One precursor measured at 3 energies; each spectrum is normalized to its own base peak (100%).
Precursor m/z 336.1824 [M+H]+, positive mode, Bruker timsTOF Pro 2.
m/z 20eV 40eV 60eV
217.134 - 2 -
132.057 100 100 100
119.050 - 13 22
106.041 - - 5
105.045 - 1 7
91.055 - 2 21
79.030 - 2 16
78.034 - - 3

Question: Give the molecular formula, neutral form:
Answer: C19H21N5O
Question: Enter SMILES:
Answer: Cc1ccc(C(=O)N2CCN(Cc3cnc4cnccn34)CC2)cc1
